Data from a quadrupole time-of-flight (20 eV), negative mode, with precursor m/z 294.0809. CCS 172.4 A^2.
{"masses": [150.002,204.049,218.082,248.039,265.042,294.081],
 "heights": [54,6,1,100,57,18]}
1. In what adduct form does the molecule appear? [M-H]-
2. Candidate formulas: C14H17NO4S (+1.2 ppm), C12H16F3NO2S (+9.5 ppm), C10H19ClN3O3P (+9.9 ppm); 38 CHNOPSFCl formulas within 10 ppm
3. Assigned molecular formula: C14H17NO4S
4. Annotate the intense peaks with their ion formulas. 265.042 C12H11NO4S-, 248.039 C12H10NO3S-, 150.002 C7H4NOS-
5. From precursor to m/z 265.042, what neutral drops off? C2H5
6. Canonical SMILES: CCS(=O)c1ccccc1C(=O)NC1CC(C(=O)O)C1
7. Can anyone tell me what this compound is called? (1s,3s)-3-[2-(ethanesulfinyl)benzamido]cyclobutane-1-carboxylic acid
